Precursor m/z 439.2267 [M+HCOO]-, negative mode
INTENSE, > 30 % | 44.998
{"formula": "C21H34N2O3S", "rdbe": "6", "smiles": "O=C(NCC12CC3CC(CC(C3)C1)C2)N1CCC2(CC1)CCS(=O)(=O)CC2", "instrument": "Orbitrap ID-X", "collision_energy": "20% (normalized)"}
